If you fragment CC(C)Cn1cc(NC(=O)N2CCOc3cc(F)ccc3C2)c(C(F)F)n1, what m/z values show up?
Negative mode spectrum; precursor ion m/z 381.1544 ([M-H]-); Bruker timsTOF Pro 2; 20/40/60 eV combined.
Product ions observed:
w below 5%: 188.1004 [C8H12F2N3-] 214.0800 [C9H10F2N3O-] 105.0333 [C7H5O-] 164.0519 [C9H7FNO-] | m 5-30%: 124.0333 168.0942 [C8H11FN3-] 257.1220 [C11H15F2N4O-] | s above 30% of base peak: 166.0679 [C9H9FNO-]
CCS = 191.7
